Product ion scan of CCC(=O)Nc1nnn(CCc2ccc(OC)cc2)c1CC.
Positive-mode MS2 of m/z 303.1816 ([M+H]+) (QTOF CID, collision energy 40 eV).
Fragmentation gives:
135.0810 -> 100 C9H11O+
105.0706 -> 57 C8H9+
103.0550 -> 18 C8H7+
120.0576 -> 12 C6H6N3+
79.0552 -> 12 C6H7+
77.0395 -> 9 C6H5+
91.0551 -> 4 C7H7+
CCS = 172.1
